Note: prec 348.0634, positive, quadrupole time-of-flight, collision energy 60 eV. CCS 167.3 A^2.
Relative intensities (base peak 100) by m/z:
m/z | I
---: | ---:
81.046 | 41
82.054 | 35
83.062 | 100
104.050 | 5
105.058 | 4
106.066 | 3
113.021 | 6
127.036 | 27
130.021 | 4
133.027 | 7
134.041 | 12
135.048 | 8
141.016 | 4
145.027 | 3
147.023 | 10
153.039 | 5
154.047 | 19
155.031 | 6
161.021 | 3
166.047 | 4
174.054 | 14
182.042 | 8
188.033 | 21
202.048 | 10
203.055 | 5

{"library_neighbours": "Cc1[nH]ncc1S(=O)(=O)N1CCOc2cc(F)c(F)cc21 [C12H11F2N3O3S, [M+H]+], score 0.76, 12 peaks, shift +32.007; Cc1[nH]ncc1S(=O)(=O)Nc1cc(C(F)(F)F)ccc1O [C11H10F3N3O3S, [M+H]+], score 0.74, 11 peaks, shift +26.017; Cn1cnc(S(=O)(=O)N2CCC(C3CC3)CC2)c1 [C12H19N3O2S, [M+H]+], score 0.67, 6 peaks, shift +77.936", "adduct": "[M+H]+", "formula": "C13H12F3N3O3S", "groups": "aniline nitrogen, sulfonamide, benzene ring, imidazole, trifluoromethyl", "smiles": "Cn1cnc(S(=O)(=O)N2CCOc3c2cccc3C(F)(F)F)c1"}
